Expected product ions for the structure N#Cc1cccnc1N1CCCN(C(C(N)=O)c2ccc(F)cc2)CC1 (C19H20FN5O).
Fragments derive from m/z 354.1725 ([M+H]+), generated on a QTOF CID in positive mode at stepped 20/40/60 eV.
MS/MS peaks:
strong (>30%): 124.056 [C7H7FN+] 354.173 [C19H21FN5O+]
medium (5-30%): 97.045 [C6H6F+] 109.045 [C7H6F+] 132.056 [C7H6N3+] 146.072 152.051 [C8H7FNO+] 160.088 164.088 [C10H11FN+] 172.088 203.130 [C11H15N4+] 309.152 [C18H18FN4+]
